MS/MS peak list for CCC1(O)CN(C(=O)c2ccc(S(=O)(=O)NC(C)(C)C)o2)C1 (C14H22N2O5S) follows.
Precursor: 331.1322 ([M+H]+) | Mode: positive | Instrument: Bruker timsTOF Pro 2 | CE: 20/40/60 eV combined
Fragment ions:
110.0242 3
111.0081 17
160.0072 4
173.9863 100
230.0502 9
257.0609 6
275.0706 89
331.1326 62
Ion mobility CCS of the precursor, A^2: 182.1
